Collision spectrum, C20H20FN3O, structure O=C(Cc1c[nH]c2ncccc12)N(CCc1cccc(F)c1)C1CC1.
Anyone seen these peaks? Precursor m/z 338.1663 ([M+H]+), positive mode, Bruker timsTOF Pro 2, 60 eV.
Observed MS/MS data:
<peaks>
131.061  100
159.056  12
104.051  9
103.055  4
77.039  3
145.077  3
</peaks>
Ion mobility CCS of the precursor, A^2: 174.0
